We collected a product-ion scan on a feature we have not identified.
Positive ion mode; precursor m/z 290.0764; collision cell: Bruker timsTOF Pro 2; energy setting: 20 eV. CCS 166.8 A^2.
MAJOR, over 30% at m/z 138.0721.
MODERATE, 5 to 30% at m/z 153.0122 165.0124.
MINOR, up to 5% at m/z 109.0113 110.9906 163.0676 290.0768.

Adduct [M+H]+ -> M = 290.0764 - 1.0073 = 289.0691 Da
Within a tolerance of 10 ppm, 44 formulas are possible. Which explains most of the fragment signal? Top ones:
C8H11F4N3O4 +1.9 ppm, 100%
C14H12FN3OS +2.1 ppm, 100%
C10H12FN3O6 -6.5 ppm, 100%
The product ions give C14H12FN3OS and C8H11F4N3O4 the same support; formula: C14H12FN3OS (+2.1 ppm, RDBE 10).
Candidate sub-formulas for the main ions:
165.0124 C7H5N2OS+, loss of C7H8FN
153.0122 C6H5N2OS+, loss of C8H8FN
138.0721 C8H9FN+, loss of C6H4N2OS
Product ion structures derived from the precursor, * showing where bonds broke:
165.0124 *Cc1nnc(-c2cccs2)o1
153.0122 *c1nnc(-c2cccs2)o1
138.0721 *CNc1c(C)cccc1F
Structure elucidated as Cc1cccc(F)c1NCc1nnc(-c2cccs2)o1; its formula is C14H12FN3OS.
